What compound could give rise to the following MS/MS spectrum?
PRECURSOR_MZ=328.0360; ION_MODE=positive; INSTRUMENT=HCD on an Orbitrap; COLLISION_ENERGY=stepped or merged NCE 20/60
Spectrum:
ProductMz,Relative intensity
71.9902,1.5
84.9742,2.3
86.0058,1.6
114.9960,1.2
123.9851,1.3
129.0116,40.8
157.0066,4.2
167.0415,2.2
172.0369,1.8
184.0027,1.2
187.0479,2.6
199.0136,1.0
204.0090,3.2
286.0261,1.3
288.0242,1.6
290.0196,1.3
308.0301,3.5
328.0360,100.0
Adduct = [M+H]+
Neutral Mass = 327.0289
Precursor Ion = C13H9F3N3O2S+
Fragments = 308.0301 C13H8F2N3O2S+
Neutral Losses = FH (hydrogen fluoride) to 308.0301
Formula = C13H8F3N3O2S
Rdbe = 10
Groups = phenol, aniline nitrogen, benzene ring, pyridine, thiazole, trifluoromethyl
Smiles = O=c1cc(O)[nH]c2nc(Nc3cccc(C(F)(F)F)c3)sc12
